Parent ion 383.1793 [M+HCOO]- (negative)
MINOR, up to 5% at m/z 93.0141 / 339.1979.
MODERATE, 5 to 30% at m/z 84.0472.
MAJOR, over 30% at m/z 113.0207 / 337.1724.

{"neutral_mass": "338.1806", "formula": "C18H24F2N2O2", "precursor_ion": "C19H25F2N2O4-", "fragments": "337.1724 C18H23F2N2O2-, 113.0207 C6H3F2-, 84.0472 C4H6NO-", "smiles": "CC(C)N1CCC(NC(=O)C2CCOC2)C1c1ccc(F)c(F)c1", "instrument": "Bruker timsTOF Pro 2", "collision_energy": "40 eV", "ccs": "190.7"}
